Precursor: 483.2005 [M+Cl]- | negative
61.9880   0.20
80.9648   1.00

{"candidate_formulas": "C21H27F3N8 (0.0 ppm), C21H36O10 (+0.6 ppm), C16H33FN10S2 (-0.9 ppm), C14H33FN6O9 (+4.0 ppm); 70 CHNOPSFCl formulas within 5 ppm", "formula": "C21H36O10", "instrument": "Orbitrap ID-X", "collision_energy": "NCE 60"}
